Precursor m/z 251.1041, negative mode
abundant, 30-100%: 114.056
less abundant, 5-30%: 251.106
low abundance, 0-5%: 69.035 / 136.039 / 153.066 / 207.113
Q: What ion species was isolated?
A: [M-H]-
Q: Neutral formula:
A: C12H16N2O4
Q: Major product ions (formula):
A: 207.113 C11H15N2O2-; 114.056 C5H8NO2-
Q: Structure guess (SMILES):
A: Cc1noc(C)c1CC(=O)N1CCC(C(=O)O)C1
Q: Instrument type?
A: Bruker timsTOF Pro 2
Q: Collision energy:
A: stepped 20/40/60 eV
